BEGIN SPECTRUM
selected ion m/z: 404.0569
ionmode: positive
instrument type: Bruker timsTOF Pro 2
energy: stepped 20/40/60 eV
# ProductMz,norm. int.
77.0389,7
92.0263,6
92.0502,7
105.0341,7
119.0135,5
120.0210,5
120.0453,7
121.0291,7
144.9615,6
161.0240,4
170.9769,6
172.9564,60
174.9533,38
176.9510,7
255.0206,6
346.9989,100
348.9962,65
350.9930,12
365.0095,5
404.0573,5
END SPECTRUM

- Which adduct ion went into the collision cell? [M+H]+
- Predicted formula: C19H15Cl2N3O3
- Substructure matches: amide, benzene ring, aryl chloride
- Structure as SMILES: O=C(NC1CC1)c1cccc(OCc2nnc(-c3ccc(Cl)cc3Cl)o2)c1
